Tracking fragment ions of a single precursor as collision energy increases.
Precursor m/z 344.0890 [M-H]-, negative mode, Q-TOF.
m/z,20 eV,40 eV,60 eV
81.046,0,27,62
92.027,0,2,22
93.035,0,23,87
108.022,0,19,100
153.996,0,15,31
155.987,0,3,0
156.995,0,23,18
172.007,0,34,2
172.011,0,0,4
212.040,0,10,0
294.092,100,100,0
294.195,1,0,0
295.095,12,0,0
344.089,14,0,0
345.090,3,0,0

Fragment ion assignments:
294.092 C13H16N3O3S-, 172.007 C6H6NO3S-, 156.995 C6H5O3S-, 153.996 C6H4NO2S-, 93.035 C6H5O-, 81.046 C4H5N2-
Formula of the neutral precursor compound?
C14H17F2N3O3S
Putative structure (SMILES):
Cc1nccn1CCCNS(=O)(=O)c1ccccc1OC(F)F
Record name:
2-(difluoromethoxy)-N-[3-(2-methyl-1H-imidazol-1-yl)propyl]benzene-1-sulfonamide
